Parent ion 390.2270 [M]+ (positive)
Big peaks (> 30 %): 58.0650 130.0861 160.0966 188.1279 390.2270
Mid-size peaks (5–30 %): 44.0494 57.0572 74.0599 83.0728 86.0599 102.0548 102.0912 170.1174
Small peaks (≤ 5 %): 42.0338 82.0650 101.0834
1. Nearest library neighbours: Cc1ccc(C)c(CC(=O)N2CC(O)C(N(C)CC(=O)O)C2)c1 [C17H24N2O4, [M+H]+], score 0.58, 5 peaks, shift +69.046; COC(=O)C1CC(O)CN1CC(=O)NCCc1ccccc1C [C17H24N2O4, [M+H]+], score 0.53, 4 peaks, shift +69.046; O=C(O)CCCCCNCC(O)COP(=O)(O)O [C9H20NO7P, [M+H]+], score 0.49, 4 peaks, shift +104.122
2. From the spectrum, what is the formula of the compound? C22H32NO5+
3. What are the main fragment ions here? 188.1279 C9H18NO3+; 160.0966 C7H14NO3+; 130.0861 C6H12NO2+; 102.0548 C4H8NO2+; 74.0599 C3H8NO+; 58.0650 C3H8N+; 57.0572 C3H7N+; 44.0494 C2H6N+
4. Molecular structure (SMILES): OC(C(=O)OC1CC[N+](C)(CC(=O)OCC)C1)(c1ccccc1)C1CCCC1
5. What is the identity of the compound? Sofpironium
6. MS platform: Orbitrap ID-X, MSn scans merged into one pseudo-MS2
7. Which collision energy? NCE 20/40/45/60 merged
